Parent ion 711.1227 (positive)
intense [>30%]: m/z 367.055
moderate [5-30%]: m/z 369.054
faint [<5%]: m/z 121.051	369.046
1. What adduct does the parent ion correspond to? [2M+Na]+
2. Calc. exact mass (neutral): 344.0665
3. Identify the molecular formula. C14H17FN2O3S2
4. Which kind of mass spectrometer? Bruker timsTOF Pro 2
5. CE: 60 eV
6. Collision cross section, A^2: 258.0
